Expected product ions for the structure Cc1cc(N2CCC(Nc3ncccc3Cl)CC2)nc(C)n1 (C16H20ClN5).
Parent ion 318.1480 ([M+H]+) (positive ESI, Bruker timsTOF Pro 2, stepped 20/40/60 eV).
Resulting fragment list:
107.061 (11, C6H7N2+), 108.068 (9, C6H8N2+), 111.995 (3, C5H3ClN+), 124.087 (3, C6H10N3+), 131.061 (3, C8H7N2+), 136.087 (66, C7H10N3+), 148.088 (3), 162.103 (11, C9H12N3+), 167.037 (12, C8H8ClN2+), 190.134 (31, C11H16N3+), 195.069 (5, C10H12ClN2+), 318.148 (100, C16H21ClN5+)
CCS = 182.7
